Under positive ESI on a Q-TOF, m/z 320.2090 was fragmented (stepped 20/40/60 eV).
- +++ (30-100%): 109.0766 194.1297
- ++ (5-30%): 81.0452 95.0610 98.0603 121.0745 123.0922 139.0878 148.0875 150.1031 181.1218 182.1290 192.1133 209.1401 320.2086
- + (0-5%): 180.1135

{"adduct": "[M+H]+", "formula": "C16H25N5O2", "smiles": "CCn1cc(C2CN(Cc3nc(CC(C)C)no3)CCO2)cn1"}
